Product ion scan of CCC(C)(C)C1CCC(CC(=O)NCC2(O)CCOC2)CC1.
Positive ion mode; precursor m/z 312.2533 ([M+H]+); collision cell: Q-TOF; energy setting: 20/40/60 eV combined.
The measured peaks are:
67.0545 4 C5H7+
70.0654 3 C4H8N+
77.0386 3 C6H5+
79.0545 6 C6H7+
81.0702 8 C6H9+
82.0659 14 C5H8N+
83.0495 54 C5H7O+
93.0705 7 C7H9+
95.0863 10 C7H11+
97.1021 4 C7H13+
100.0765 32 C5H10NO+
107.0861 6 C8H11+
109.1016 3 C8H13+
118.0871 30 C5H12NO2+
121.1019 6 C9H13+
151.1488 4 C11H19+
177.1647 6 C13H21+
195.1749 6 C13H23O+
294.2430 21 C18H32NO2+
312.2538 100 C18H34NO3+
Collision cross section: 187.4
